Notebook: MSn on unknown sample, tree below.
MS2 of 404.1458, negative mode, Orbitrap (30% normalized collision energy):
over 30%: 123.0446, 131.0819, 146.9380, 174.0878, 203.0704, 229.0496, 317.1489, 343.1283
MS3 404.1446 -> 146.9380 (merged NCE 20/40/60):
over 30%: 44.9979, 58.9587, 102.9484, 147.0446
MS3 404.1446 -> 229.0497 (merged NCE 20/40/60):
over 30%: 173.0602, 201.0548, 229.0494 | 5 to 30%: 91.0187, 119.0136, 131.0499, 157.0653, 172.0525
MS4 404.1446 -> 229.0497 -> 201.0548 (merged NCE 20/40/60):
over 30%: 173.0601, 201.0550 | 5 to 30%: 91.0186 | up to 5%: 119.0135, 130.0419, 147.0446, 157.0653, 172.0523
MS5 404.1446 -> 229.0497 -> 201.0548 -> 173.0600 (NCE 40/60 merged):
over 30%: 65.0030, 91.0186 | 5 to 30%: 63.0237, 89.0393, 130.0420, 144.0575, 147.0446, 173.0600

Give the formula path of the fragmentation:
C19H22N3O7- -(C6H13N3O3)-> C13H9O4- -(CO)-> C12H9O3- -(CO)-> C11H9O2-
adduct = [M-H]-
formula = C19H23N3O7
class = Amino acids, peptides, and analogues
name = EiM07-28518
smiles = C(=O)(O)C(CCCNC(N)=O)NC(=O)Cc1c(C)c2c(O)cc(C)cc2oc1=O
